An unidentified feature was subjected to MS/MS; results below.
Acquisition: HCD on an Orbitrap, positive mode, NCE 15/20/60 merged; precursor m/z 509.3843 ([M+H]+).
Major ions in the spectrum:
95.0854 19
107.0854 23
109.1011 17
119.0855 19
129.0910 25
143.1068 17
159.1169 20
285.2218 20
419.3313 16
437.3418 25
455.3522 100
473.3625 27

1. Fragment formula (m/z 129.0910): C7H13O2+
2. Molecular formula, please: C30H52O6
3. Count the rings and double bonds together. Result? 5
4. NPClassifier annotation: Terpenoids / Triterpenoids / Lanostane, Tirucallane and Euphane triterpenoids
5. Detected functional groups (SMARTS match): alcohol; steroid-type tetracycle
6. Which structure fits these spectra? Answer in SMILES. CC(C)(O)C(O)CCC(CO)C1CCC2(C)C3=C(CC(O)C12C)C1(C)CC(O)C(O)C(C)(C)C1CC3
7. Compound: Fasciculol C
8. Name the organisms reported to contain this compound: Hypholoma fasciculare, Hypholoma lateritium
